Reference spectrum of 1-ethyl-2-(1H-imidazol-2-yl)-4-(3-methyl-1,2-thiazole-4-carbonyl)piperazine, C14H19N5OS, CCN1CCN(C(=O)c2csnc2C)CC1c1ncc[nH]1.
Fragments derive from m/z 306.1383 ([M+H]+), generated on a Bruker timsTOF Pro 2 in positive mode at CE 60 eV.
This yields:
| m/z | rel. int. | ion |
|---|---|---|
| 126.0013 | 100 | C5H4NOS+ |
| 84.9749 | 22 |  |
| 97.0767 | 21 | C5H9N2+ |
| 112.1001 | 12 | C6H12N2+ |
| 69.0453 | 7 | C3H5N2+ |
| 98.0061 | 7 | C4H4NS+ |
| 83.0612 | 3 | C4H7N2+ |
CCS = 168.7
